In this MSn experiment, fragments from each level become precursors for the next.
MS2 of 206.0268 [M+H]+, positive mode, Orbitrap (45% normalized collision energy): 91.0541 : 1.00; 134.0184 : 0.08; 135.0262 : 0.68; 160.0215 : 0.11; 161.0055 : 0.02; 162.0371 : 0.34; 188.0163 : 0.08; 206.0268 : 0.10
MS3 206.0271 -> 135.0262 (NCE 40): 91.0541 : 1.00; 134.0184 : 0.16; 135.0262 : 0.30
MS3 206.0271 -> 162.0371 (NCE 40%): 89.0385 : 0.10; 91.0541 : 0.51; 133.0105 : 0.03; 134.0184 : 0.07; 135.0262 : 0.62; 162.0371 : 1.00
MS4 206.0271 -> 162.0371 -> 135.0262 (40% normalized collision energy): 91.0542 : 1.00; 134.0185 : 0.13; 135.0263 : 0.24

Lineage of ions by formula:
C10H8NO2S+ -(CO2)-> C9H8NS+ -(CHN)-> C8H7S+
1. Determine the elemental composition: C10H7NO2S
2. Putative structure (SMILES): O=C(O)c1ccc(-c2cscn2)cc1
